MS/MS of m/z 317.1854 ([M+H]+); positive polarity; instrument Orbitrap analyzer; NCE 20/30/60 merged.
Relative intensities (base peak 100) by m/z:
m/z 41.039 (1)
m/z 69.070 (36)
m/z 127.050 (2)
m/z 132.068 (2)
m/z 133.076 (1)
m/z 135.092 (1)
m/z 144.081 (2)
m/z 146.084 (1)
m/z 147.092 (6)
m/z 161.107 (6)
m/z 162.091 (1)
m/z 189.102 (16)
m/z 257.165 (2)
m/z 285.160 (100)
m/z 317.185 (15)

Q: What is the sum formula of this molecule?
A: C18H24N2O3
Q: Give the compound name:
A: N-[1-(2-METHOXYETHYL)-2-OXO-1,2,3,4-TETRAHYDROQUINOLIN-6-YL]CYCLOPENTANECARBOXAMIDE
Q: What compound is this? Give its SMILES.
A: COCCN1C(=O)CCc2cc(NC(=O)C3CCCC3)ccc21
